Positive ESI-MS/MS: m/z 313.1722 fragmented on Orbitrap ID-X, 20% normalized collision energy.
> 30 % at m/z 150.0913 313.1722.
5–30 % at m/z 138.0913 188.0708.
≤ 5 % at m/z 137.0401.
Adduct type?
[M+H]+
What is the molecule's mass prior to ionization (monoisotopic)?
312.1649
Chemical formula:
C16H22F2N2O2
The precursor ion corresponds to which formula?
C16H23F2N2O2+
Annotate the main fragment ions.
188.0708 C11H10NO2+, 150.0913 C9H12NO+, 138.0913 C8H12NO+
SMILES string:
COc1nc(C)cc(C)c1CNC(=O)C1CCC(F)(F)CC1
